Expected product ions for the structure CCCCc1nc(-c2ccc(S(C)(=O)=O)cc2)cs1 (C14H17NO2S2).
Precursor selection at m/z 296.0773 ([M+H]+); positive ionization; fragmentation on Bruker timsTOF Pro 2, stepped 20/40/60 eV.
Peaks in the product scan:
91.0549:37  134.0192:197  174.0382:100  175.0460:252  188.0537:76  217.0933:447  253.0237:36  296.0795:999
